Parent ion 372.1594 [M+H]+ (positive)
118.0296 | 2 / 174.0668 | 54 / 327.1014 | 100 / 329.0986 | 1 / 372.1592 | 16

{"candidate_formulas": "C19H22ClN5O (+2.3 ppm), C19H21F4NO2 (+3.5 ppm), C13H27ClFN5O2S (-9.9 ppm); 77 CHNOPSFCl formulas within 10 ppm", "formula": "C19H22ClN5O", "smiles": "CCn1nnc2cc(C(=O)NCC(c3ccccc3Cl)N(C)C)ccc21", "instrument": "Bruker timsTOF Pro 2", "collision_energy": "20 eV", "ccs": "194.2"}
